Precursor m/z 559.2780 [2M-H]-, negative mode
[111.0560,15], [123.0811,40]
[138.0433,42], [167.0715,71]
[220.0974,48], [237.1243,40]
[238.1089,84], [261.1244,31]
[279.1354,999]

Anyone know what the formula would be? C14H20N2O4
Which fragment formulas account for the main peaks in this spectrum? 279.1354 C14H19N2O4-; 238.1089 C12H16NO4-; 167.0715 C9H11O3-
Resolved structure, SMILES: C1CC(CC(=O)Nc2c(C)noc2C)CCC1C(=O)O
Which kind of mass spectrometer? Bruker timsTOF Pro 2
Collision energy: 40 eV
CCS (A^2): 235.8
